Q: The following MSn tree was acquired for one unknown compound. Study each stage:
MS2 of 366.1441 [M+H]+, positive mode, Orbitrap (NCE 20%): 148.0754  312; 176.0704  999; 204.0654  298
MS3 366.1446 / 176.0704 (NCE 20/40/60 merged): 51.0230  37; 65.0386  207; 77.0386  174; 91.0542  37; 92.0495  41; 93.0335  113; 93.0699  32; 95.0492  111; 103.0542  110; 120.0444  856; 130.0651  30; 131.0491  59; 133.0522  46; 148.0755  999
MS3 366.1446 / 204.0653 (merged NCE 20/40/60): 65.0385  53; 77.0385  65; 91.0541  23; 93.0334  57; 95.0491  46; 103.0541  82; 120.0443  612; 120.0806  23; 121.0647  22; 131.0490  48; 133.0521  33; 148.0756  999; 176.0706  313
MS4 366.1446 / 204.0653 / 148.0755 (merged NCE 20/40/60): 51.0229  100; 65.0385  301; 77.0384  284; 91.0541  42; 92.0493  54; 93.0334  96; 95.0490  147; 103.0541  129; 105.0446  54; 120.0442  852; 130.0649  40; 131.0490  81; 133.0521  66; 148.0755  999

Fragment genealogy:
C20H20N3O4+, minus C10H10N2O2 gives C10H10NO2+
formula: C20H19N3O4
smiles: CCOc1ccccc1-c1noc(CN2C(=O)C(C)Oc3ccccc32)n1
name: 4-{[3-(2-ETHOXYPHENYL)-1,2,4-OXADIAZOL-5-YL]METHYL}-2-METHYL-3,4-DIHYDRO-2H-1,4-BENZOXAZIN-3-ONE
